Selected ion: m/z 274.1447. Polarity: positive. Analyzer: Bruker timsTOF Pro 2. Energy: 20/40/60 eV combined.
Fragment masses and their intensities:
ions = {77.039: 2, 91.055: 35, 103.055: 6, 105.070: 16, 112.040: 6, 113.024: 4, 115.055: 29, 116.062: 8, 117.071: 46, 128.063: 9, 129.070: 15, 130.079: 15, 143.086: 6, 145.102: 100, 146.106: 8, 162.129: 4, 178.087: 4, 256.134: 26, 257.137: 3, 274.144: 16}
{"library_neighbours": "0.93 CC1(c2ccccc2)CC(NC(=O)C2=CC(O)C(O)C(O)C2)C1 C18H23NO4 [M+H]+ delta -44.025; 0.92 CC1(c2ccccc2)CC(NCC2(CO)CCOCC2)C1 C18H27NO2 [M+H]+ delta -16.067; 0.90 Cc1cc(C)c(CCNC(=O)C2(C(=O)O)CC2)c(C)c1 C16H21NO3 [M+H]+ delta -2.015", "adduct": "[M+H]+", "candidate_formulas": "C16H19NO3 (+3.4 ppm), C11H19F4NO2 (+8.2 ppm), C9H16FN7O2 (+9.1 ppm); 15 CHNOPSFCl formulas within 10 ppm", "formula": "C16H19NO3", "neutral_losses": "H2O (water) to 256.134", "groups": "carboxylic acid, amide, benzene ring", "smiles": "C(=O)(NC1CC(C)(c2ccccc2)C1)C1CC1C(=O)O"}
